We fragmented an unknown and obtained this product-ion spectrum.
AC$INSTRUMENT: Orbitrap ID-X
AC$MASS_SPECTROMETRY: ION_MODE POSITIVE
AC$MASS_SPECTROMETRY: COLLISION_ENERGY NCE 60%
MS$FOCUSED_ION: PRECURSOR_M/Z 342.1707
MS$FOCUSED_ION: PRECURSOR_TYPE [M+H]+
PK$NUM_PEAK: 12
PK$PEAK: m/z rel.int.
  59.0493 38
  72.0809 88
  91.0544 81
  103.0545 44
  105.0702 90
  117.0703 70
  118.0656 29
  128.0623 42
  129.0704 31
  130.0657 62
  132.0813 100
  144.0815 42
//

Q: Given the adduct [M+H]+, what is the neutral mass? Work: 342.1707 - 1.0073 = 341.1634 Da.
Accurate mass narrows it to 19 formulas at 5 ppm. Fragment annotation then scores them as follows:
C13H23N7O2S +0.1 ppm, 100%
C17H24FNO5 -1.3 ppm, 100%
C20H23NO4 +2.1 ppm, 100%
C18H25F2NOS +2.7 ppm, 100%
C15H24ClN5O2 +4.6 ppm, 100%
Tied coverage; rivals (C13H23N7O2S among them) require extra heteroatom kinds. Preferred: C20H23NO4, +2.1 ppm, RDBE 10.
Fragments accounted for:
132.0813 C9H10N+, loss of C11H14O4
130.0657 C9H8N+, loss of C11H16O4
117.0703 C9H9+, loss of C11H15NO4
105.0702 C8H9+, loss of C12H15NO4
103.0545 C8H7+, loss of C12H17NO4
91.0544 C7H7+, loss of C13H17NO4; benzyl/tropylium
72.0809 C4H10N+, loss of C16H14O4
Structure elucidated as CC1CN(CCOc2cccc(C(=O)O)c2)CC(c2ccccc2)O1; its formula is C20H23NO4.
